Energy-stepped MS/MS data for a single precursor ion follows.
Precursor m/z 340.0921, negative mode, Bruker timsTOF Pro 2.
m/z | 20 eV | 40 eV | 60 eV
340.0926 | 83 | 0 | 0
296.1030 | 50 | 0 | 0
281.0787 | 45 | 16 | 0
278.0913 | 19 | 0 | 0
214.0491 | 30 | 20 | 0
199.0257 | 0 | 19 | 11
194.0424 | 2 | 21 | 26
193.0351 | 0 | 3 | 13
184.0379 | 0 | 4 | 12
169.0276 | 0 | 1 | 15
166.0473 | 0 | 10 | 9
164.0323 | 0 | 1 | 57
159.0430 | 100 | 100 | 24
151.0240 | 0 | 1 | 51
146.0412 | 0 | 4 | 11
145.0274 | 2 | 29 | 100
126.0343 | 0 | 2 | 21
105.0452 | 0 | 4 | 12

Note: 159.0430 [C8H6F3-] is the top peak at low CE, replaced by 145.0274 [C7H4F3-] once the energy is high.
Which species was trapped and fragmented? [M-H]-
Dominant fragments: 296.1030 C14H13F3N3O-, 278.0913 C14H11F3N3-, 214.0491 C10H7F3NO-, 199.0257 C9H4F3NO-, 194.0424 C10H6F2NO-, 184.0379 C9H5F3N-, 169.0276 C9H4F3-, 166.0473 C9H6F2N-
Composition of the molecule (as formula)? C15H14F3N3O3
Which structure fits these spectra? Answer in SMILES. Cn1nccc1C(=O)N(CC(=O)O)Cc1ccc(C(F)(F)F)cc1
